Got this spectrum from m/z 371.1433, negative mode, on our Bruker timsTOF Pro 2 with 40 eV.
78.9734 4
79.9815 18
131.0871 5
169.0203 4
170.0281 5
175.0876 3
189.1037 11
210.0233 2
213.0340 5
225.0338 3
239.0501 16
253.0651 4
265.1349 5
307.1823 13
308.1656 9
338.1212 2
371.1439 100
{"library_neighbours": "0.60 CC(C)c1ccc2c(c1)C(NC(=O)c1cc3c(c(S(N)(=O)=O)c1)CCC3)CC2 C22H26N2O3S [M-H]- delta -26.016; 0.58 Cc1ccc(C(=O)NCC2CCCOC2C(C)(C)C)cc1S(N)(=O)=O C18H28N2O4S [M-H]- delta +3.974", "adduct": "[M-H]-", "formula": "C20H24N2O3S", "precursor_ion": "C20H23N2O3S-", "groups": "amide; sulfonamide; benzene ring; pyrrolidine", "smiles": "Cc1ccc(C2CC(C)N(C(=O)c3cc(C)ccc3S(N)(=O)=O)C2)cc1", "name": "4-methyl-2-[2-methyl-4-(4-methylphenyl)pyrrolidine-1-carbonyl]benzene-1-sulfonamide"}
